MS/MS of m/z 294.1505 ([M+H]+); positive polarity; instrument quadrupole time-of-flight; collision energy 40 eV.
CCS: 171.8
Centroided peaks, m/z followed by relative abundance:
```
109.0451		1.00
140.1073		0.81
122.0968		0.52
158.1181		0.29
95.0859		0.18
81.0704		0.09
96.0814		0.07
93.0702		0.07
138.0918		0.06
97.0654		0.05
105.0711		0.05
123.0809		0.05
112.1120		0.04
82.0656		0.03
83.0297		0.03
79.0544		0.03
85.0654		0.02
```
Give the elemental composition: C16H20FNO3
Inferred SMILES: O=C(O)CCC1CCN(C(=O)Cc2cccc(F)c2)CC1
